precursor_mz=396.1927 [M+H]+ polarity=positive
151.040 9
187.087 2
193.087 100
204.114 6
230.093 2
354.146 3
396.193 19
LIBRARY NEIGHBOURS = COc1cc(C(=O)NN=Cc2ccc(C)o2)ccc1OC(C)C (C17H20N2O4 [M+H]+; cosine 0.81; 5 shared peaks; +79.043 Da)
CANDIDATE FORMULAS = C13H27FN7O4P (+2.0 ppm), C22H25N3O4 (+2.3 ppm), C20H27F2N3OS (+2.9 ppm), C16H34N3O2PS2 (+6.1 ppm), C20H24F3N3O2 (+8.5 ppm); 81 CHNOPSFCl formulas within 10 ppm
FORMULA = C22H25N3O4
FRAGMENTS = 204.114 C11H14N3O+; 193.087 C11H13O3+; 151.040 C8H7O3+
RDBE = 12
GROUPS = amide, methoxy, benzene ring
SMILES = COc1ccc(C(=O)NC(C)Cn2ncc3ccccc3c2=O)c(OC(C)C)c1
INSTRUMENT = Bruker timsTOF Pro 2
COLLISION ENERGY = 20 eV
CCS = 197.2
